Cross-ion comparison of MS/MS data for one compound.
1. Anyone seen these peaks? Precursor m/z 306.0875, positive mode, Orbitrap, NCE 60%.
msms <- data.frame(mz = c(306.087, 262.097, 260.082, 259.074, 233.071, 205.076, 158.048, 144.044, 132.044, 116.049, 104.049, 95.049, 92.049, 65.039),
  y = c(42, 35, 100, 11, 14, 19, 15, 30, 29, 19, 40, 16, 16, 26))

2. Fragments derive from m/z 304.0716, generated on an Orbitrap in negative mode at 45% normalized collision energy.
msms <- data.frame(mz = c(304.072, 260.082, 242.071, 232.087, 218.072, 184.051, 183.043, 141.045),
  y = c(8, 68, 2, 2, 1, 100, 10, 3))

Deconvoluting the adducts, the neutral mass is 305.0802 from 306.0875 as [M+H]+; 305.0789 from 304.0716 as [M-H]-.
1. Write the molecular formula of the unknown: C17H11N3O3
2. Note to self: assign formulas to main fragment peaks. from the [M+H]+ precursor, 262.097 C16H12N3O+, 260.082 C16H10N3O+, 104.049 C7H6N+, 95.049 C6H7O+, 92.049 C6H6N+
3. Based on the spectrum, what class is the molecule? Benzenoids > Benzene and substituted derivatives > Benzoic acids and derivatives
4. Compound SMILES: O=C(O)c1cccc(Nc2ncnc3c2oc2ccccc23)c1
